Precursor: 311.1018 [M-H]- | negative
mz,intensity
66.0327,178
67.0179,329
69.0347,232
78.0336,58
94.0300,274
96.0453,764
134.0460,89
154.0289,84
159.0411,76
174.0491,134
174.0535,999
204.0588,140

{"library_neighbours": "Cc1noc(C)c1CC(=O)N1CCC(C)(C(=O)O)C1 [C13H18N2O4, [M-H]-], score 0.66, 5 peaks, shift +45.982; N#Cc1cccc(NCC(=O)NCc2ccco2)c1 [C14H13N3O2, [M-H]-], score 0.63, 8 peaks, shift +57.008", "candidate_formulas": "C8H15F3N8S (-0.6 ppm), C15H15F3N2O2 (+1.6 ppm), C13H26ClO2PS (+3.6 ppm); 52 CHNOPSFCl formulas within 10 ppm", "formula": "C15H15F3N2O2", "precursor_ion": "C15H14F3N2O2-", "fragments": "174.0535 C8H7F3N-, 96.0453 C5H6NO-, 67.0179 C4H3O-", "smiles": "O=C(CNc1cccc(CC(F)(F)F)c1)NCc1ccco1", "instrument": "Bruker timsTOF Pro 2", "collision_energy": "60 eV", "ccs": "176.3"}
